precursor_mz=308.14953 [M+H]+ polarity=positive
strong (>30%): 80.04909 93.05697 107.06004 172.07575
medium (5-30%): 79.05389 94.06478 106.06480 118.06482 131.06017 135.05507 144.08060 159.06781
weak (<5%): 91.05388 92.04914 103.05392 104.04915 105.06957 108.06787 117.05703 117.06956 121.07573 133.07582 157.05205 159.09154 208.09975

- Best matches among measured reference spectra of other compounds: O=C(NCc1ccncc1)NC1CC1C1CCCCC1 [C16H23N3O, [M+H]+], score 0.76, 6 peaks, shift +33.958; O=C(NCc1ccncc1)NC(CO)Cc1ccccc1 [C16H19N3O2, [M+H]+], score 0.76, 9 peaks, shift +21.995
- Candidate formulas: C14H23F2NO2S (+1.6 ppm), C9H18F5N5O (-2.9 ppm), C17H17N5O (-3.4 ppm), C10H22N5O4P (+4.3 ppm); 11 CHNOPSFCl formulas within 5 ppm
- Proposed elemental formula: C17H17N5O
- Molecular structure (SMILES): CCc1ccc(-n2cc(C(=O)NCc3ccncc3)nn2)cc1
- Instrument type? Orbitrap ID-X
- Which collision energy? NCE 60
